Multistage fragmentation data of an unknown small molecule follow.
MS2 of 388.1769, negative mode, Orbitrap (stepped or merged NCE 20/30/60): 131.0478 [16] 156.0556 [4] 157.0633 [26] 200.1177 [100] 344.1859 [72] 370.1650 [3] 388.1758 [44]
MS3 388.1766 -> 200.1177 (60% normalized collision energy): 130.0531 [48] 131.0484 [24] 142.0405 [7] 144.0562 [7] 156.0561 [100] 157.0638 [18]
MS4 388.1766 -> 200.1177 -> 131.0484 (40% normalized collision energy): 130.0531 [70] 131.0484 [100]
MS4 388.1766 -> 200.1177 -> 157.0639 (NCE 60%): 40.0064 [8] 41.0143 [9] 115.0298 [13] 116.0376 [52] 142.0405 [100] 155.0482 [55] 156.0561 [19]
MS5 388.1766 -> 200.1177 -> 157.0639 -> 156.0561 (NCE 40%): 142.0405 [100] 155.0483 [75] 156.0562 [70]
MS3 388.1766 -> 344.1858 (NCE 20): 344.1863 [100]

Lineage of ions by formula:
C22H22N5O2- -(CO2)-> C21H22N5-
{"adduct": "[M-H]-", "formula": "C22H23N5O2", "smiles": "O=C(O)c1ccccc1Nc1ccnc(Nc2ccc(N3CCCCC3)cc2)n1"}
